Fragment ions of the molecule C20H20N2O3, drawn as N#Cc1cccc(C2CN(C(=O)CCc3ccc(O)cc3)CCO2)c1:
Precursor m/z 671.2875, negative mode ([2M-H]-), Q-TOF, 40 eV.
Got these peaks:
peak_list:
  - {mz: 144.0454, intensity: 81, ann: "C9H6NO-"}
  - {mz: 187.0877, intensity: 92, ann: "C11H11N2O-"}
  - {mz: 190.0873, intensity: 35, ann: "C11H12NO2-"}
  - {mz: 229.0982, intensity: 29, ann: "C13H13N2O2-"}
  - {mz: 335.1402, intensity: 1000, ann: "C20H19N2O3-"}
Ion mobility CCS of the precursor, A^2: 251.7
